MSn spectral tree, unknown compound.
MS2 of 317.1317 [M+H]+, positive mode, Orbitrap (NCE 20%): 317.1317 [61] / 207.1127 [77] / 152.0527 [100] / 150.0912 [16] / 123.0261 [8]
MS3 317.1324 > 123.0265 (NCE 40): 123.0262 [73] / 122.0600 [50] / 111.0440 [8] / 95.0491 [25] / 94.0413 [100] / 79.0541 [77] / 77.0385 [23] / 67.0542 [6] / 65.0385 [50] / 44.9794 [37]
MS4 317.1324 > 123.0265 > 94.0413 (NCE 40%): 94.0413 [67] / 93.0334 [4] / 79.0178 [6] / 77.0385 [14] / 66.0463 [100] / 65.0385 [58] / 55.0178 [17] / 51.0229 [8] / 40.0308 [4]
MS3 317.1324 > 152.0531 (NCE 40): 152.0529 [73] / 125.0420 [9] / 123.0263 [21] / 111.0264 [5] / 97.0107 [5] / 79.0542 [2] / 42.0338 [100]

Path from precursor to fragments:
C17H21N2O2S+ -(C10H14N2O2)-> C7H7S+
C17H21N2O2S+ -(C9H11NO2)-> C8H10NS+
Formula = C17H20N2O2S
Smiles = CCOc1ccc(NC(=O)CN2CCc3sccc3C2)cc1
